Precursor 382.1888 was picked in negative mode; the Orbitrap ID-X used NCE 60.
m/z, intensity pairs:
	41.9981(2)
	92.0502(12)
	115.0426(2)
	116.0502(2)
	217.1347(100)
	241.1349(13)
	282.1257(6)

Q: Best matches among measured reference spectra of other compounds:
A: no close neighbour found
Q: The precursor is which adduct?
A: [M-H]-
Q: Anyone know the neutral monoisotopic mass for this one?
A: 383.1957
Q: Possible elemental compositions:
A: C19H33Cl2F2N (+0.7 ppm), C20H25N5O3 (+0.9 ppm), C15H28F3N5OS (-1.5 ppm), C19H30ClN3O3 (-3.9 ppm), C17H31F2NO4S (+4.9 ppm); 26 CHNOPSFCl formulas within 5 ppm
Q: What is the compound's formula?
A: C20H25N5O3
Q: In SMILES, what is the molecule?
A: O=C(Nc1ccc(C(=O)N2CCCCCC2)cc1)c1cn(C2CCOC2)nn1
Q: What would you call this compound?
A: N-[4-(azepane-1-carbonyl)phenyl]-1-(oxolan-3-yl)-1H-1,2,3-triazole-4-carboxamide
